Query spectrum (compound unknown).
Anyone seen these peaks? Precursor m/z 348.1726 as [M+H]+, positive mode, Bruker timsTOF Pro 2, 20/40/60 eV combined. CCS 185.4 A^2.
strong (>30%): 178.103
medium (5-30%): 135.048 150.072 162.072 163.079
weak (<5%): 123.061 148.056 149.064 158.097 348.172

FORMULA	C18H22FN3O3
SMILES	c12ccc(C)c(F)c1N(Cc1nnc(C3(OC)CCOC3)o1)CCC2
